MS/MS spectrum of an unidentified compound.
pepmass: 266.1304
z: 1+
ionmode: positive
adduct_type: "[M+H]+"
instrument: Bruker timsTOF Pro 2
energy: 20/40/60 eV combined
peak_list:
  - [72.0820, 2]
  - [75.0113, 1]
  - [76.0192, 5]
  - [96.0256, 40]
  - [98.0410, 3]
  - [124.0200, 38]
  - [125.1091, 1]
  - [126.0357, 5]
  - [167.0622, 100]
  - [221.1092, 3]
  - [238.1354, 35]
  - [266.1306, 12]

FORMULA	C13H16FN3O2
NAME	4-(5-fluoropyridine-3-carbonyl)-3-propylpiperazin-2-one
SMILES	CCCC1C(=O)NCCN1C(=O)c1cncc(F)c1
